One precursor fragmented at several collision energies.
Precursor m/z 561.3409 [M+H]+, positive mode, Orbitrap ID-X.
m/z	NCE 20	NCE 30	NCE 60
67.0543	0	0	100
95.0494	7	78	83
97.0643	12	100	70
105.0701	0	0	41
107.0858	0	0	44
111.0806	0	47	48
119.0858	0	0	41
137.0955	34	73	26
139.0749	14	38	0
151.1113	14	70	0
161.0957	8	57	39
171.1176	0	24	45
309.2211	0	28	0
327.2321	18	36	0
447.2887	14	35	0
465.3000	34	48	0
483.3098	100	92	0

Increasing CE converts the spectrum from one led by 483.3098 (C30H43O5+) to one led by 67.0543 (C5H7+).
{"fragments": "483.3098 C30H43O5+, 465.3000 C30H41O4+, 447.2887 C30H39O3+, 327.2321 C22H31O2+, 309.2211 C22H29O+, 171.1176 C13H15+, 161.0957 C11H13O+, 151.1113 C10H15O+", "formula": "C32H48O8", "smiles": "CC(=O)OC(C)(C)C=CC(=O)C(C)(O)C1C(O)CC2(C)C3CC=C4C(CC(O)C(O)C4(C)C)C3(C)C(=O)CC12C", "name": "CUCURBITACIN Q1"}
